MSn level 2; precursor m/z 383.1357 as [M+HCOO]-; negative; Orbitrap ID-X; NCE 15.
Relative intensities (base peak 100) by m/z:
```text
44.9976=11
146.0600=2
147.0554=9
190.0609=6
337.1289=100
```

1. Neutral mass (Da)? 338.1379
2. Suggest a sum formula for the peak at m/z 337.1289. C18H17N4O3-
3. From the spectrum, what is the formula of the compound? C18H18N4O3
4. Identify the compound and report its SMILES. COc1ccn2ncc(C(=O)NC(Cc3ccccc3)C(N)=O)c2c1
